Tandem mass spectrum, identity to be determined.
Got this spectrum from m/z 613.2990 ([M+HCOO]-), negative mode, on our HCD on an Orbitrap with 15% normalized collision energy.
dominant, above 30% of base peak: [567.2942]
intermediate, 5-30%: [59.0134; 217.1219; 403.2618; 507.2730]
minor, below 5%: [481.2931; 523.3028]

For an [M+HCOO]- ion, the uncharged species has mass 613.2990 - 44.9982 = 568.3008 Da.
164 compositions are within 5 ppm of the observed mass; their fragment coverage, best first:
C33H44O8 -5.0 ppm, 100%
C35H46F2S2 -0.2 ppm, 36%
C29H40N6O6 -0.2 ppm, 36%
Assigned: C33H44O8; ppm error -5.0; rings + double bonds 12.
Product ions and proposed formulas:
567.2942 C33H43O8-, loss of formic acid from the adduct (CH2O2)
507.2730 C31H39O6-, loss of C3H6O4
403.2618 C28H35O2-, loss of C6H10O8
217.1219 C14H17O2-, loss of C20H28O8
59.0134 C2H3O2-, loss of C32H42O8; acetate or sugar cross-ring ion
Identity: helvolic acid, C33H44O8, structure CC(=O)OC1CC2(C)C(CCC3C4(C)C=CC(=O)C(C)C4C(OC(C)=O)C(=O)C32C)C1=C(CCC=C(C)C)C(=O)O.
